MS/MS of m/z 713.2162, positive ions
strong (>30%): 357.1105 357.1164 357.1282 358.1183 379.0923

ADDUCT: [2M+H]+
FORMULA: C18H17ClN4O2
INSTRUMENT: Bruker timsTOF Pro 2
COLLISION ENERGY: 20 eV
CCS: 243.9
